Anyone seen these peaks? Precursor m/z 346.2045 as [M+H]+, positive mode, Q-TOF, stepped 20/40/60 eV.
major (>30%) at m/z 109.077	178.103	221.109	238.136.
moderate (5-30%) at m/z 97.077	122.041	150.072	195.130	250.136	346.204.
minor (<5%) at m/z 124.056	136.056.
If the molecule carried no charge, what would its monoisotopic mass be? 345.1965
Annotated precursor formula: C18H25FN5O+
Which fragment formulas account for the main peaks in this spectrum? 238.136 C12H17FN3O+, 221.109 C12H14FN2O+, 178.103 C11H13FN+
Ion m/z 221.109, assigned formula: C12H14FN2O+
Which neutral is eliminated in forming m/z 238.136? C6H8N2
What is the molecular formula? C18H24FN5O
Annotated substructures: aniline nitrogen; urea; benzene ring; piperidine; pyrazole; aryl fluoride
Best-matching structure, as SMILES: Cc1n[nH]c(C)c1CNC(=O)NC1CCCN(c2ccccc2F)C1
